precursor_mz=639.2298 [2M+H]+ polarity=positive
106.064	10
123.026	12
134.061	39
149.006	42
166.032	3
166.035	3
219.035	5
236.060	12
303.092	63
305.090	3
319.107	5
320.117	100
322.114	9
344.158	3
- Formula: C14H17N5O2S
- Formula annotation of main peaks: 219.035 C9H7N4OS+, 149.006 C8H5OS+, 134.061 C8H8NO+, 123.026 C7H7S+, 106.064 C7H8N+
- From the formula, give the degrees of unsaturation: 9
- Enter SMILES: NC(=O)c1ccc(CSc2nnnn2C2CCOCC2)cc1
- MS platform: Bruker timsTOF Pro 2
- CE: 20/40/60 eV combined
- CCS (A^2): 246.1
